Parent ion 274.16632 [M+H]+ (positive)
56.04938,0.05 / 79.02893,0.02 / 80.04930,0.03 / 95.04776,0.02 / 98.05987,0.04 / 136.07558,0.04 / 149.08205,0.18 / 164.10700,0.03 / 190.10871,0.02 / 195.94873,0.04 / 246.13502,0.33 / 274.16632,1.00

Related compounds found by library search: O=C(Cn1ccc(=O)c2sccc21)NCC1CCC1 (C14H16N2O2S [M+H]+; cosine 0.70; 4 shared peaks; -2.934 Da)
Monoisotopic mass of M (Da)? 273.1590
Which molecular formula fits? C14H19N5O
Can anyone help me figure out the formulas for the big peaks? 246.13502 C12H16N5O+, 149.08205 C7H9N4+, 56.04938 C3H6N+
Please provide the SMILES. CCc1nnc2ccc(N3CCOC4(CCC4)C3)nn12
Instrument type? Orbitrap ID-X
Which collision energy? stepped or merged NCE 20/45/60
